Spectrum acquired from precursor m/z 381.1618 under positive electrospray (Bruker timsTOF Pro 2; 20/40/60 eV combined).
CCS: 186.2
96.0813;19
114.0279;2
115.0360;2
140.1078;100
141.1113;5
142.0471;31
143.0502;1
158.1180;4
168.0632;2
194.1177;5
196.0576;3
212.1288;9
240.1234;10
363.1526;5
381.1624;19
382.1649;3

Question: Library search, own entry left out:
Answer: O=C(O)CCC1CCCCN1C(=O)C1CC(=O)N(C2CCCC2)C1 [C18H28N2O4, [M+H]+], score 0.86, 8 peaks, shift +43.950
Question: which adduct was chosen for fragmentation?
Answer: [M+H]+
Question: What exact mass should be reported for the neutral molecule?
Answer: 380.1548
Question: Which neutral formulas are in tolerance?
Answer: C19H22F2N2O4 (-0.6 ppm), C15H26F5O3P (+1.4 ppm), C25H20N2O2 (+5.4 ppm), C18H27ClF2O4 (-5.4 ppm), C14H28ClF3N2O2S (+8.7 ppm); 104 CHNOPSFCl formulas within 10 ppm
Question: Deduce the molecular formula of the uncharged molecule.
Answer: C19H22F2N2O4
Question: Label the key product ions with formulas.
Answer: 363.1526 C19H21F2N2O3+, 240.1234 C12H18NO4+, 194.1177 C11H16NO2+, 158.1180 C8H16NO2+, 142.0471 C7H6F2N+, 140.1078 C8H14NO+, 96.0813 C6H10N+
Question: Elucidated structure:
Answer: C1C(=O)N(c2cc(F)cc(F)c2)CC1C(=O)N1CCCC(CCC(=O)O)C1
